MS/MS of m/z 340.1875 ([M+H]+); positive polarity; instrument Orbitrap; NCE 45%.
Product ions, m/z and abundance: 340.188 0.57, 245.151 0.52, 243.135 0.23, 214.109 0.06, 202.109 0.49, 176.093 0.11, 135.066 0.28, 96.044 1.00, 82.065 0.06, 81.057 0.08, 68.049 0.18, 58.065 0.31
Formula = C17H21N7O
Smiles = c1(C)cc(CN2CC3CN(c4ccc5nnc(C)n5n4)CC3C2)on1
